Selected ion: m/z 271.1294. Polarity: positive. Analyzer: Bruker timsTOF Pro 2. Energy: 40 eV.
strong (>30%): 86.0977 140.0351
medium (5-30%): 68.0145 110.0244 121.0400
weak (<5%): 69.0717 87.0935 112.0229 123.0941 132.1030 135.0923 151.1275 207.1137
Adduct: [M+H]+
Candidate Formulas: C13H22N2S2 (-1.2 ppm), C12H18N2O5 (+2.0 ppm), C11H23ClO5 (-4.7 ppm), C12H18F4O2 (-8.0 ppm); 22 CHNOPSFCl formulas within 10 ppm
Formula: C12H18N2O5
Fragments: 140.0351 C6H6NO3+; 86.0977 C5H12N+; 68.0145 C3H2NO+
Smiles: CCCCC(NC(=O)c1c(CO)noc1C)C(=O)O
Name: 2-{[3-(hydroxymethyl)-5-methyl-1,2-oxazol-4-yl]formamido}hexanoic acid
